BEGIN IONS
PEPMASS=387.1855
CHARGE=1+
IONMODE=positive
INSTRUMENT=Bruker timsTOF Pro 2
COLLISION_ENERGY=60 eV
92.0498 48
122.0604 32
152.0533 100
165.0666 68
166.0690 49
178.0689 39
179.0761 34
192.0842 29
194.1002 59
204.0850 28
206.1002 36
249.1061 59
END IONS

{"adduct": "[M+H]+", "formula": "C20H26N4O2S", "smiles": "COc1ccncc1CNC(=O)N1CCCC(c2nc3c(s2)CCCC3)C1"}
